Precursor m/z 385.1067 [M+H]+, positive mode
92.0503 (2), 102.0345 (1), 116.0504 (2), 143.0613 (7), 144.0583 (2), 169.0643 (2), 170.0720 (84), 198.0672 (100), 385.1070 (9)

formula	C19H17ClN4O3
fragments	170.0720 C10H8N3+
groups	amide, methoxy, aniline nitrogen, benzene ring, pyrimidine, aryl chloride
smiles	c1c(Nc2ncccn2)cccc1C(=O)Nc1cc(OC)c(Cl)cc1OC
instrument	Bruker timsTOF Pro 2
collision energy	stepped 20/40/60 eV
ccs	186.7
